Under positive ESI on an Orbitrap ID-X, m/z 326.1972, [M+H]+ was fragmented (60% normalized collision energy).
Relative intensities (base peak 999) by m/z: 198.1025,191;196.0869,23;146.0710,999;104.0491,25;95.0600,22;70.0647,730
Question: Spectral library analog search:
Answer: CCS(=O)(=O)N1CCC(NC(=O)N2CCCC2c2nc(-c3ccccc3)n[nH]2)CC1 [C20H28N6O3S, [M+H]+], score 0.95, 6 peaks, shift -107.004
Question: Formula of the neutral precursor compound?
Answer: C18H23N5O
Question: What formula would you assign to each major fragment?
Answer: 198.1025 C12H12N3+, 146.0710 C8H8N3+, 70.0647 C4H8N+
Question: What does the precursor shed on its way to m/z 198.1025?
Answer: C6H12N2O
Question: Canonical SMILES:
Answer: c1(-c2n[nH]c(C3CCCN3C(=O)NC3CCCC3)n2)ccccc1
